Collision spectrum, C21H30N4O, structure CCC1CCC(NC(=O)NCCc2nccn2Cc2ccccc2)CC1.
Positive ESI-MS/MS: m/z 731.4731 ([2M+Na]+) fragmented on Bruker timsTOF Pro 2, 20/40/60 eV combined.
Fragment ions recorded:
Large (> 30 %)	377.2311
Medium (5–30 %)	250.0945
Small (≤ 5 %)	224.1167
CCS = 283.5
